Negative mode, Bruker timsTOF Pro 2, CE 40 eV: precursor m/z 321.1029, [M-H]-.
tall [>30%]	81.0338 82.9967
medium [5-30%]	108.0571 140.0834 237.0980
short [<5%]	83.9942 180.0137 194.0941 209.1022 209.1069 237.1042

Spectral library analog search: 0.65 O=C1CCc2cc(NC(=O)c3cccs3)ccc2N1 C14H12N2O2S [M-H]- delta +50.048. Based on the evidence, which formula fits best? C14H18N4O3S. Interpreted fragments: 237.0980 C10H13N4O3-, 140.0834 C6H10N3O-, 108.0571 C5H6N3-, 82.9967 C4H3S-. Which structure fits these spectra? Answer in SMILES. COCCn1ccc(NC(=O)C(C)NC(=O)c2cccs2)n1.
